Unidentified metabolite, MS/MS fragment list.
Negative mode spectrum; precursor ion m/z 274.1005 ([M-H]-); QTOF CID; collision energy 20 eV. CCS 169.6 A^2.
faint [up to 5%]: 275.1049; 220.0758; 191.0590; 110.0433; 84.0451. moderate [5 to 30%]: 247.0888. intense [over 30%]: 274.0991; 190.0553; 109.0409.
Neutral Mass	275.1070
Precursor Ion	C14H13FN3O2-
Formula	C14H14FN3O2
Smiles	n1nc(CNC(=O)c2cc(C)cc(F)c2)oc1C1CC1
